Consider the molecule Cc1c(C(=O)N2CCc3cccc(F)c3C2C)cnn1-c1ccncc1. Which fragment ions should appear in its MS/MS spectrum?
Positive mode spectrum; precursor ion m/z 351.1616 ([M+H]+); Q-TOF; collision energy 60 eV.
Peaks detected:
[188.083, 14] C10H10N3O+ / [186.067, 32] C10H8N3O+ / [159.080, 84] C11H11O+ / [159.056, 17] C9H7N2O+ / [158.072, 30] C9H8N3+ / [157.062, 7] / [150.072, 24] C9H9FN+ / [145.040, 100] C8H5N2O+ / [131.062, 53] / [130.065, 32] C9H8N+ / [121.040, 24] C6H5N2O+ / [119.061, 33] / [119.049, 7] / [118.053, 34] / [109.045, 11] C7H6F+ / [105.045, 7] / [93.045, 11] C5H5N2+ / [79.043, 46] / [78.035, 6]
Collision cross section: 191.4
